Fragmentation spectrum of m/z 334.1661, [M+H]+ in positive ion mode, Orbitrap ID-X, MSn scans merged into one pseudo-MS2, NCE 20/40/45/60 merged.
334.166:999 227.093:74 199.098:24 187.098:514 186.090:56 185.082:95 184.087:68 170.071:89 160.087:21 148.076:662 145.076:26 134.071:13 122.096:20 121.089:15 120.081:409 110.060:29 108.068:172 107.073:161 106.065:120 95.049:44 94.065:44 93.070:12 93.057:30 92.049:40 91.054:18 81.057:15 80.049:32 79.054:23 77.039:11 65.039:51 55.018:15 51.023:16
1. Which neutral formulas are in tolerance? C11H20F5N5O (+0.1 ppm), C19H19N5O (-0.4 ppm), C9H25F2N7S2 (+2.2 ppm), C18H23NO5 (+3.6 ppm); 18 CHNOPSFCl formulas within 5 ppm
2. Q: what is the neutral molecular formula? C19H19N5O
3. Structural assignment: Cc1cncc(CCC(=O)Nc2ccc(Nc3ncccn3)cc2)c1
